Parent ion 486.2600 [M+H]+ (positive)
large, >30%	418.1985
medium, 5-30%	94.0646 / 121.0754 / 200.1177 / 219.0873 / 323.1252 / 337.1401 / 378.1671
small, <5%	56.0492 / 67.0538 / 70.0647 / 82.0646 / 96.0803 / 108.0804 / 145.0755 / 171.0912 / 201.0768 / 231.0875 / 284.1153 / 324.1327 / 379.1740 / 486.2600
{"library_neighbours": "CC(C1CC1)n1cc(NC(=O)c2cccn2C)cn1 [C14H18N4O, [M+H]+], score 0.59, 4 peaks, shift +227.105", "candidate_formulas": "C24H37F2N3O3S (+0.7 ppm), C19H35N9O4S (-1.1 ppm), C27H31N7O2 (-2.5 ppm); 71 CHNOPSFCl formulas within 5 ppm", "formula": "C27H31N7O2", "smiles": "C#CCN1CCN(c2ccc(Nc3ncc4c(C)c(C(C)=O)c(=O)n(C5CCCC5)c4n3)nc2)CC1", "name": "Palbociclib-propargyl", "instrument": "Orbitrap ID-X", "collision_energy": "45% (normalized)"}
